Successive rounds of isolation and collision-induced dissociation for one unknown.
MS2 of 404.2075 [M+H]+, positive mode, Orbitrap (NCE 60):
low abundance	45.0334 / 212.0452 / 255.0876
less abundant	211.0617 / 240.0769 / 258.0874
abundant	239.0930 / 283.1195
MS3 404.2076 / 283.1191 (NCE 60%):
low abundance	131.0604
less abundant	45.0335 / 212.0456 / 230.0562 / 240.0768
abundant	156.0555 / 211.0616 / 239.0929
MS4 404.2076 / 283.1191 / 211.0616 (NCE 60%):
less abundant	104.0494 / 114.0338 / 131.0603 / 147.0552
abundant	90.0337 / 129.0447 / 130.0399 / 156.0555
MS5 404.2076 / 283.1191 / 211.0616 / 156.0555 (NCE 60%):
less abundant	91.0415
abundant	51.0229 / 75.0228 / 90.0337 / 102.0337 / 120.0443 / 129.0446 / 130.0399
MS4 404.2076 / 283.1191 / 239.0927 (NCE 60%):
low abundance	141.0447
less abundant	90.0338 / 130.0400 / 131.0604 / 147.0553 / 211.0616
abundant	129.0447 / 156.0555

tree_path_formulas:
C23H26N5O2+, minus C8H11N gives C15H15N4O2+, minus C4H8O gives C11H7N4O+, minus C2HNO gives C9H6N3+
C23H26N5O2+, minus C8H11N gives C15H15N4O2+, minus C2H4O gives C13H11N4O+
{"formula": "C23H25N5O2", "name": "5-ETHYL-N-{2-[ETHYL(PHENYL)AMINO]ETHYL}-4-OXO-4H,5H-PYRAZOLO[1,5-A]QUINOXALINE-2-CARBOXAMIDE", "smiles": "CCN(CCNC(=O)c1cc2c(=O)n(CC)c3ccccc3n2n1)c1ccccc1"}
